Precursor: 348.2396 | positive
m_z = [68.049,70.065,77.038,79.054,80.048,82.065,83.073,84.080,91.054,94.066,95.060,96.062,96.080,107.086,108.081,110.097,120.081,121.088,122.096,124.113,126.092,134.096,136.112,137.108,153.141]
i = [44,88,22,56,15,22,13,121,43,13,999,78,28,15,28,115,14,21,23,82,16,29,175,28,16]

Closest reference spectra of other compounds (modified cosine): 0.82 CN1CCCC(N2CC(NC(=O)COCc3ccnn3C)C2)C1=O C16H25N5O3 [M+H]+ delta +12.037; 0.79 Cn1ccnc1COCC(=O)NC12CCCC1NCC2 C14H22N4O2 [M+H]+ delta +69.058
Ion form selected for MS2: [M+H]+
Candidate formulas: C18H29N5O2 (+0.6 ppm), C13H30ClN9 (+3.0 ppm), C16H28F3N5 (+7.6 ppm), C18H34FNO2S (+8.3 ppm), C15H33N5O2S (-9.1 ppm); 12 CHNOPSFCl formulas within 10 ppm
Top-ranked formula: C18H29N5O2
Fragment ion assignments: 136.112 C9H14N+, 95.060 C5H7N2+, 84.080 C5H10N+
Inferred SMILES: CC(=O)N1CCCC1C1CCCN1CC(=O)N(C)Cc1cnn(C)c1
Any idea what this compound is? 2-{1'-acetyl-[2,2'-bipyrrolidin]-1-yl}-N-methyl-N-[(1-methyl-1H-pyrazol-4-yl)methyl]acetamide
Instrument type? Bruker timsTOF Pro 2
Energy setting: 60 eV
Collision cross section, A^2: 182.5
